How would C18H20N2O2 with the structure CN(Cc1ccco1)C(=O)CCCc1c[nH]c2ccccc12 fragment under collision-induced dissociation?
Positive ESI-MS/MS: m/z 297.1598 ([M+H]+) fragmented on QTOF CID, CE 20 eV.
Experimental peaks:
ABUNDANT [above 30% of base peak]: 186.0919 [C12H12NO+], 81.0338 [C5H5O+]
LESS ABUNDANT [5-30%]: 229.1346 [C14H17N2O+], 198.0922 [C13H12NO+], 266.1184 [C17H16NO2+], 170.0970 [C12H12N+], 180.1023 [C10H14NO2+]
LOW ABUNDANCE [below 5%]: 200.1074 [C13H14NO+], 297.1607 [C18H21N2O2+], 112.0760 [C6H10NO+], 184.0756 [C12H10NO+], 100.0761 [C5H10NO+]
